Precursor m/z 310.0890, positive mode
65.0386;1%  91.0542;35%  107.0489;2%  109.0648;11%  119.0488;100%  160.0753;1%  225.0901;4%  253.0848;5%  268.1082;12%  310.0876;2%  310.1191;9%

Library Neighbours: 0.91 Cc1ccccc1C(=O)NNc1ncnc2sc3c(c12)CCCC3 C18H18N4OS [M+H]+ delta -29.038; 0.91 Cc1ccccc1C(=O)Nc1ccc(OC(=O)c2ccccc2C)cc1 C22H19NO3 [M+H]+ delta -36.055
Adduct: [M+H-H2O]+
Candidate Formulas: C15H15F2NO5 (+1.4 ppm), C18H17NO3S (-1.9 ppm), C11H20ClFN3O3P (+2.5 ppm), C13H20F3NOS2 (-4.7 ppm); 34 CHNOPSFCl formulas within 5 ppm
Formula: C18H17NO3S
Precursor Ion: C18H16NO2S+
Fragments: 119.0488 C8H7O+; 91.0542 C7H7+
Smiles: c1ccc(C(=O)NCC(O)c2ccc(-c3ccsc3)o2)c(C)c1
Instrument: Orbitrap ID-X
Collision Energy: NCE 20/30/60 merged
